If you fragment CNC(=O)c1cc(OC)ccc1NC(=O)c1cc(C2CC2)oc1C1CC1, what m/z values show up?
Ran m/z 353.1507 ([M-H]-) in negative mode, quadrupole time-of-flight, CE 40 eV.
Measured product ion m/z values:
mass/charge;abundance;annotation
147.0812;65;C10H11O-
164.0592;87;C8H8N2O2-
190.0379;77;C9H6N2O3-
191.0454;53;C9H7N2O3-
251.0826;53;C15H11N2O2-
281.1051;50;
337.1181;44;C19H17N2O4-
338.1261;100;C19H18N2O4-
